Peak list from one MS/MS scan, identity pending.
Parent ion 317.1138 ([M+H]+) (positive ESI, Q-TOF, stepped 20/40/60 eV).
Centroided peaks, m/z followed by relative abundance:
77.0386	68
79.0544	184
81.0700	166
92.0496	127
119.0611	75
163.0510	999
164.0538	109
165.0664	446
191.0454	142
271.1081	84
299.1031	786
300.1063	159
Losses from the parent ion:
H2O (water) to 299.1031
Identify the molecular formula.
C16H16N2O5
Structure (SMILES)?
Cn1c(=O)oc2cc(NC(=O)C3CC=CCC3C(=O)O)ccc21
